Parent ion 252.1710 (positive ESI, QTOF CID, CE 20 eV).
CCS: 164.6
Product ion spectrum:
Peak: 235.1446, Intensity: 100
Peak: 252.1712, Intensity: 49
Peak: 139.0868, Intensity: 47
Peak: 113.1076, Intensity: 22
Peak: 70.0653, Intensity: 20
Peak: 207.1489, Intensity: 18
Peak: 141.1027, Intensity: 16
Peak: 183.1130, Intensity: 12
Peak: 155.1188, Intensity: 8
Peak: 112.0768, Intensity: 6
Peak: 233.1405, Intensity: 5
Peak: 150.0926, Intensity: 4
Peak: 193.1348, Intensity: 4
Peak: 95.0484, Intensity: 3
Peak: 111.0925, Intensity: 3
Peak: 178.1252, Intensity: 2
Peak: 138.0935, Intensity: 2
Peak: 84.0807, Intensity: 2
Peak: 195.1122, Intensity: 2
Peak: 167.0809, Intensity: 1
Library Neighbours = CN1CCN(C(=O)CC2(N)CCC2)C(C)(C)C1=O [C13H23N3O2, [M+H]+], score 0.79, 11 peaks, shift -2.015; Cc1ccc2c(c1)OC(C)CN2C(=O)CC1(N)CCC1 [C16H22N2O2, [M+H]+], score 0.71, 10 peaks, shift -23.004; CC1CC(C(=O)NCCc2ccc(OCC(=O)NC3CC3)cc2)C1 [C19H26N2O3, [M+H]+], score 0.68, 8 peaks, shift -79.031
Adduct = [M+H]+
Formula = C13H21N3O2
Fragments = 235.1446 C13H19N2O2+; 207.1489 C12H19N2O+; 183.1130 C9H15N2O2+; 155.1188 C8H15N2O+; 141.1027 C7H13N2O+; 139.0868 C7H11N2O+; 113.1076 C6H13N2+; 70.0653 C4H8N+
Rdbe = 5
Smiles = NC1(CC(=O)N2CCN(C3CC3)C(=O)C2)CCC1
Name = 4-[2-(1-aminocyclobutyl)acetyl]-1-cyclopropylpiperazin-2-one
